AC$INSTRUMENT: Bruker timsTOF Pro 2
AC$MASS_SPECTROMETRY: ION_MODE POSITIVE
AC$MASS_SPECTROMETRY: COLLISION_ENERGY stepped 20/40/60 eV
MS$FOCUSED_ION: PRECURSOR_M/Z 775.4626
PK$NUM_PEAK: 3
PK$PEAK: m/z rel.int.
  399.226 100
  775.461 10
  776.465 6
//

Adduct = [2M+Na]+
Neutral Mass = 376.2362
Formula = C21H32N2O4
